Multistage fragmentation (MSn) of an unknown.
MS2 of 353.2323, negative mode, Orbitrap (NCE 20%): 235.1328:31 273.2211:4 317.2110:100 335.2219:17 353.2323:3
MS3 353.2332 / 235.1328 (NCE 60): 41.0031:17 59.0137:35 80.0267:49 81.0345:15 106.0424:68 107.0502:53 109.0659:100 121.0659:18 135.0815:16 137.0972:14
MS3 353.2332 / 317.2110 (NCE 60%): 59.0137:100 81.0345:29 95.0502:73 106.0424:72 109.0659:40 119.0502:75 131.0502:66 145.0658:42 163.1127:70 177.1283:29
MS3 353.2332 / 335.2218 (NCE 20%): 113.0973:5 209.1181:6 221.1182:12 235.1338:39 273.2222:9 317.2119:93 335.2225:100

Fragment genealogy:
C20H33O5-, minus C6H14O2 gives C14H19O3-
C20H33O5-, minus H4O2 gives C20H29O3-
C20H33O5-, minus H2O gives C20H31O4-
Question: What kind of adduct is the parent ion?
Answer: [M-H]-
Question: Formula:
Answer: C20H34O5
Question: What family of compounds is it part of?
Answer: Lipids and lipid-like molecules / Fatty Acyls
Question: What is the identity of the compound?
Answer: alprostadil
Question: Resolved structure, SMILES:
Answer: CCCCCC(O)C=CC1C(O)CC(=O)C1CCCCCCC(=O)O
Question: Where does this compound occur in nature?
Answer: Larix sibirica, Homo sapiens
